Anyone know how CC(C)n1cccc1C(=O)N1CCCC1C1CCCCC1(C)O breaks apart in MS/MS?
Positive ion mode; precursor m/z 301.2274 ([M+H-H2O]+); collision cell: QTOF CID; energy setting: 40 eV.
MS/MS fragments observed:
(136.0765,999) "C8H10NO+" | (94.0288,352) "C5H4NO+" | (119.0835,110)
